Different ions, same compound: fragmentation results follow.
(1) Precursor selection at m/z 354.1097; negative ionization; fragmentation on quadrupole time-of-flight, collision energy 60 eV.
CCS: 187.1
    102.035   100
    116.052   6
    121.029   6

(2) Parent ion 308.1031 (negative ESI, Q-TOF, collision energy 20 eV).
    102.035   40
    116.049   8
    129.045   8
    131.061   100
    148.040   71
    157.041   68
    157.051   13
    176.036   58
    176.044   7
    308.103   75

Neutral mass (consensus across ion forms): 309.1115 from 354.1097 as [M+HCOO]-; 309.1104 from 308.1031 as [M-H]-
Q: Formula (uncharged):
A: C17H15N3O3
Q: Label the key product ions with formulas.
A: from the [M-H]- precursor, 176.036 C9H6NO3-, 157.041 C9H5N2O-, 148.040 C8H6NO2-, 131.061 C8H7N2-, 102.035 C7H4N-
Q: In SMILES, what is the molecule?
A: N#Cc1cccc(CNC(=O)NCc2ccc3c(c2)OCO3)c1
Q: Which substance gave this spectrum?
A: 3-[(1,3-dioxaindan-5-yl)methyl]-1-[(3-cyanophenyl)methyl]urea
